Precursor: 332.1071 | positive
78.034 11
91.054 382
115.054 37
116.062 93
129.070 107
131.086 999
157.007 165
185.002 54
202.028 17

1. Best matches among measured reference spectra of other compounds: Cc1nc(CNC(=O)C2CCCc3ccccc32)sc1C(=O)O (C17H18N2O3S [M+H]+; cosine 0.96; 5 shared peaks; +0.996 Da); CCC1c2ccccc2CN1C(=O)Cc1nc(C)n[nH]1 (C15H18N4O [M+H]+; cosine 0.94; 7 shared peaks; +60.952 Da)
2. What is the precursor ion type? [M+H]+
3. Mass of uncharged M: 331.0991
4. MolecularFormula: C16H17N3O3S
5. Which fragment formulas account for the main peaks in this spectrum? 185.002 C6H5N2O3S+; 157.007 C5H5N2O2S+; 131.086 C10H11+; 129.070 C10H9+; 116.062 C9H8+; 115.054 C9H7+; 91.054 C7H7+
6. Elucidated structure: NS(=O)(=O)c1ccc(C(=O)NC2CCc3ccccc3C2)nc1
7. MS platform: Bruker timsTOF Pro 2
8. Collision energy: 40 eV
9. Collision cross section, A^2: 182.8
